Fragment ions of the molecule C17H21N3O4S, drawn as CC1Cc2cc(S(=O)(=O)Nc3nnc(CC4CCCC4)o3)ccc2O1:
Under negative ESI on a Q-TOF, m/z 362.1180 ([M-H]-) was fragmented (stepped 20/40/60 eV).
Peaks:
[362.1194:999] "C17H20N3O4S-", [237.0346:735], [197.0281:358] "C9H9O3S-", [196.0045:31], [173.0724:21], [172.0646:25], [165.0909:33], [148.0535:34], [133.0659:60] "C9H9O-", [132.0583:54] "C7H6N3-", [103.9686:41].
Ion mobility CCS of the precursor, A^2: 190.2
